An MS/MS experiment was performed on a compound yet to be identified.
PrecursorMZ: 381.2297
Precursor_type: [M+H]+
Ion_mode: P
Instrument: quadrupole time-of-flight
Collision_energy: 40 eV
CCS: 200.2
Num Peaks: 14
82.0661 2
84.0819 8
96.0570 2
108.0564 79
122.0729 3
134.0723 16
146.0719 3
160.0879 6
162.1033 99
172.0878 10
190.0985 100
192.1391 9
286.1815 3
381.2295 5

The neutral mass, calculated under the [M+H]+ assumption, is 381.2297 - 1.0073 = 380.2224 Da.
41 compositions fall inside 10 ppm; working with C22H28N4O2 (+3.1 ppm; RDBE 11).
Interpretation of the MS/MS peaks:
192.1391 C12H18NO+, loss of C10H11N3O
190.0985 C10H12N3O+, loss of C12H17NO
172.0878 C10H10N3+, loss of C12H19NO2
162.1033 C9H12N3+, loss of C13H17NO2
134.0723 C7H8N3+, loss of C15H21NO2
108.0564 C5H6N3+, loss of C17H23NO2
84.0819 C5H10N+, loss of C17H19N3O2; tetrahydropyridinium (piperidine type)
The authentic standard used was 2-{4-[4-(4-methylphenoxy)piperidine-1-carbonyl]piperidin-1-yl}pyrazine, C22H28N4O2, SMILES C1(C(=O)N2CCC(Oc3ccc(C)cc3)CC2)CCN(c2cnccn2)CC1.
